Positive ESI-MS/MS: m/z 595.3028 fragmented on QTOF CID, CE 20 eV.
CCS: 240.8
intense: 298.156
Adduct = [2M+H]+
Neutral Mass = 297.1477
Formula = C17H19N3O2
